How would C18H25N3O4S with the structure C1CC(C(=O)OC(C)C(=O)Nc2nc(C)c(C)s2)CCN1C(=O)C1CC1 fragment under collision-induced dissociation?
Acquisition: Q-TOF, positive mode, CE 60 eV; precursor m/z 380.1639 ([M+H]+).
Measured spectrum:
69.0338	7% <C4H5O+>
84.0811	47% <C5H10N+>
87.0267	17%
94.0654	7% <C6H8N+>
112.0761	77% <C6H10NO+>
128.0533	14%
129.0488	20% <C5H9N2S+>
155.0641	100% <C7H11N2S+>
CCS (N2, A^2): 183.8
